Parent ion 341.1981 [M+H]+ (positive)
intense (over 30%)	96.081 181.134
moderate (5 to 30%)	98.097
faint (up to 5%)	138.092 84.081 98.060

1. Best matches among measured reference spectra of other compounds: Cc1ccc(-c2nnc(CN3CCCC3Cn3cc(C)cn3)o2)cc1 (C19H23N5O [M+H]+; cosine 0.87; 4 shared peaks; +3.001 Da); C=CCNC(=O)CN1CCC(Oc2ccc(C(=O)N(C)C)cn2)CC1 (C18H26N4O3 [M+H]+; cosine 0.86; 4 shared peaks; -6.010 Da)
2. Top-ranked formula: C19H24N4O2
3. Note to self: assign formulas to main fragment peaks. 181.134 C10H17N2O+, 98.097 C6H12N+, 96.081 C6H10N+
4. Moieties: lactam, tertiary amine, benzene ring, piperidine
5. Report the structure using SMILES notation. O=C1CCCN1C1CCCN(CCc2nc(-c3ccccc3)no2)C1
6. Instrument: Bruker timsTOF Pro 2
7. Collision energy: 40 eV
8. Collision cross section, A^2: 178.9
